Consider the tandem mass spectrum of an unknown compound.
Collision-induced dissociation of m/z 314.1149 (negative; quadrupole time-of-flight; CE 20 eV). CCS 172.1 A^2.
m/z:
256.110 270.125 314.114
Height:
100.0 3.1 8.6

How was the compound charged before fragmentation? [M-H]-. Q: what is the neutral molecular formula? C16H17N3O4. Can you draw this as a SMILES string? C(=O)(Nc1ccc(OCC(=O)O)cc1C)c1cnn(C2CC2)c1.
